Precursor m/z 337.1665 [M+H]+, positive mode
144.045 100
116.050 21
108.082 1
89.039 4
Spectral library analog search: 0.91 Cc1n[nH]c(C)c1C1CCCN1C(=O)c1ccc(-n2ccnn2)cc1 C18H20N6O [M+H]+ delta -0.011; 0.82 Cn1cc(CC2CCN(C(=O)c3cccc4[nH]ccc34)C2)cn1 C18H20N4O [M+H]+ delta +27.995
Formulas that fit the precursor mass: C13H25ClF4N2O (+0.2 ppm), C19H20N4O2 (+1.8 ppm), C11H21F5N4O2 (+2.3 ppm), C19H25FO2S (+9.8 ppm); 44 CHNOPSFCl formulas within 10 ppm
Top-ranked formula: C19H20N4O2
Deduced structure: c1cc(C(=O)N2CC3CCCC3(c3nnc(C)o3)C2)cc(C#N)c1C
Instrument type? Bruker timsTOF Pro 2
CE: 40 eV
Collision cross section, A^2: 185.0
